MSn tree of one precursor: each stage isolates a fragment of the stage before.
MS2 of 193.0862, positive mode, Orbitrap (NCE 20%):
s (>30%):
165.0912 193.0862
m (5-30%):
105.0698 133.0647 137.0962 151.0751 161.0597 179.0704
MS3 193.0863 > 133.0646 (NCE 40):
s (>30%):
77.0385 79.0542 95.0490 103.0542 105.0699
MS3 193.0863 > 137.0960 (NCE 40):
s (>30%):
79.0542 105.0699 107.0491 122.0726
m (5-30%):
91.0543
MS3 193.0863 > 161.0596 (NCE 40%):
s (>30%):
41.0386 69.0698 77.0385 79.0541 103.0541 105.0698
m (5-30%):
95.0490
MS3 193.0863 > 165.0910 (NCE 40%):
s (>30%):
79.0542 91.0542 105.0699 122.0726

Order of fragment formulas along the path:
C11H13O3+ -(C2H4O2)-> C9H9O+
C11H13O3+ -(C2O2)-> C9H13O+
C11H13O3+ -(CH4O)-> C10H9O2+
C11H13O3+ -(CO)-> C10H13O2+
{"adduct": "[M+H-2H2O]+", "formula": "C11H16O5", "smiles": "COc1cc(=O)oc(C(C)C(C)O)c1CO", "name": "(7S,8R)-(-)-Chlamydospordiol"}
